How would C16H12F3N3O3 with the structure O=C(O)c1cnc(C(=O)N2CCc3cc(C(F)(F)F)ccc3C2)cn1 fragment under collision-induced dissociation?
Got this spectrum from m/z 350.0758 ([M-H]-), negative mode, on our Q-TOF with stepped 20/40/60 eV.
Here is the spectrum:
peak_mz,intensity,annotation
258.0605,3,
259.0695,6,
279.0761,14,
306.0866,100,C15H11F3N3O-
350.0761,12,C16H11F3N3O3-
Ion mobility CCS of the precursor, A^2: 188.1
